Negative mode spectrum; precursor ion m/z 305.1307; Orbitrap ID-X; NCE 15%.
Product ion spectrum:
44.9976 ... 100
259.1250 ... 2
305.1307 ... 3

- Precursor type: [M+HCOO]-
- What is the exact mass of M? 260.1332
- Annotated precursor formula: C14H18BN2O5-
- Write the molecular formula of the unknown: C13H17BN2O3
- RDBE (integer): 7
- Structural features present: benzene ring; pyrazole
- Structure, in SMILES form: Cc1ccc2c(cnn2C2CCCCO2)c1B(O)O
- What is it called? [5-Methyl-1-(oxan-2-yl)-1H-indazol-4-yl]boronic acid
